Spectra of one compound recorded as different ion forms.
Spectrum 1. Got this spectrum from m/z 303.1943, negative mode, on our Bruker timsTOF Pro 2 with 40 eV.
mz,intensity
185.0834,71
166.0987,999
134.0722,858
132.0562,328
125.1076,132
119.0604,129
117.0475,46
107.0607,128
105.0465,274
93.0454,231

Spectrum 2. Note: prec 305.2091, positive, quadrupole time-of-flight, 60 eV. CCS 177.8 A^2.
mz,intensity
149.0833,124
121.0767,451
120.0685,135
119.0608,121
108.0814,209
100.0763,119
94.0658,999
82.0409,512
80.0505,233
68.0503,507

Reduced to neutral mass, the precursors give 304.2016 from 303.1943 as [M-H]-; 304.2018 from 305.2091 as [M+H]+.
Formula	C15H24N6O
Fragments	from the [M+H]+ precursor, 121.0767 C7H9N2+, 94.0658 C6H8N+, 82.0409 C3H4N3+, 80.0505 C5H6N+, 68.0503 C4H6N+
Smiles	COC1CC(c2ncc[nH]2)N(Cc2cn(C(C)(C)C)nn2)C1
Name	1-tert-butyl-4-{[(4R)-2-(1H-imidazol-2-yl)-4-methoxypyrrolidin-1-yl]methyl}-1H-1,2,3-triazole
